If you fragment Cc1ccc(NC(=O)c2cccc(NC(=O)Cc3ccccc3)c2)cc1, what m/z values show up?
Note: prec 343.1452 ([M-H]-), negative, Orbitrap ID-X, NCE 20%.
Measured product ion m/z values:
above 30% of base peak	343.1443
5-30%	251.0817 225.1025
